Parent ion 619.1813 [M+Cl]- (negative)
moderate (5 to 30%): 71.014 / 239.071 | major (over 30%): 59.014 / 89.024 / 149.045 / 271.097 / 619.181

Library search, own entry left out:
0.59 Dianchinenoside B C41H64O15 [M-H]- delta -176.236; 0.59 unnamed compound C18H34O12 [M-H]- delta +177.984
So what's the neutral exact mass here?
584.2105
Molecular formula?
C27H36O14
Fragment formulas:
271.097 C16H15O4-; 149.045 C5H9O5-; 59.014 C2H3O2-
Peaks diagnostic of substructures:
59.014 = acetate or sugar cross-ring ion
Annotated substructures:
alcohol, methoxy, glycoside, benzene ring
Annotation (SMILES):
COc1c2c(cc3oc(C)cc(=O)c13)OC(C(C)(C)OC1OC(COC3OCC(O)(CO)C3O)C(O)C(O)C1O)C2
Instrument:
Orbitrap ID-X, MSn scans merged into one pseudo-MS2
CE:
stepped or merged NCE 20/30/40/60
